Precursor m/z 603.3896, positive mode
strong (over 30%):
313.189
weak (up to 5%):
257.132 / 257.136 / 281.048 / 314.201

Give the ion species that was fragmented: [2M+Na]+. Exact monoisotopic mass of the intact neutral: 290.1994. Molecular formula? C17H26N2O2. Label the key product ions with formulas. 313.189 C17H26N2NaO2+. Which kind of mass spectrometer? Bruker timsTOF Pro 2. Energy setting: stepped 20/40/60 eV. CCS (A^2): 234.6.
